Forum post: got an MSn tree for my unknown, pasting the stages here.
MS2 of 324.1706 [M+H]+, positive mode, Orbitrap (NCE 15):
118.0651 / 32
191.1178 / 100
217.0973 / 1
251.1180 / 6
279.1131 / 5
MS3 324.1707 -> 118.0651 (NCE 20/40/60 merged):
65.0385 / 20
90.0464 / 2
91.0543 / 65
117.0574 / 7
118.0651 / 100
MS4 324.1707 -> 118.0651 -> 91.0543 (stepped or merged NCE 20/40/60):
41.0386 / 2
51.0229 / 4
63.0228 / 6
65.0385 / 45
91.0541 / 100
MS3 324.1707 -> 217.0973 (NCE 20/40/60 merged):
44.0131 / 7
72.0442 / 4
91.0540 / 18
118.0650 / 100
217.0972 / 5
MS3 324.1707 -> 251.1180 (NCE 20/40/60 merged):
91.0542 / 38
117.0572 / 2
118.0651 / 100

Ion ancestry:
C19H22N3O2+ -(C11H14N2O2)-> C8H8N+ -(CHN)-> C7H7+
C19H22N3O2+ -(C7H9N)-> C12H13N2O2+
C19H22N3O2+ -(C3H7NO)-> C16H15N2O+
Formula: C19H21N3O2
Smiles: CCNC(=O)C1Cc2ccccc2N1C(=O)NCc1ccccc1
